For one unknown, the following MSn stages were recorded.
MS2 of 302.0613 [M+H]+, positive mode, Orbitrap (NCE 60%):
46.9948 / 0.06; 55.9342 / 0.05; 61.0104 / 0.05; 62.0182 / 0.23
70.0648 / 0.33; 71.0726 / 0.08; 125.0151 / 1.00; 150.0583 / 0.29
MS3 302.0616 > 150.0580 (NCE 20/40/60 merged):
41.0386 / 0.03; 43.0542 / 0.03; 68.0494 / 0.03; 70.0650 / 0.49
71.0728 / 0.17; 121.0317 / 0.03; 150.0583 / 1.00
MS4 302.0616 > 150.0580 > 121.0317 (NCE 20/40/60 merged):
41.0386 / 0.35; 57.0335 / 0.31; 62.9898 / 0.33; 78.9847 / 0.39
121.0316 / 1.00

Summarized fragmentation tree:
C13H17ClNO3S+ -(C8H5ClO)-> C5H12NO2S+ -(CH3N)-> C4H9O2S+
Candidate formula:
C13H16ClNO3S
Annotated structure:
CS(=O)(=O)C1CCN(C(=O)Cc2ccccc2Cl)C1
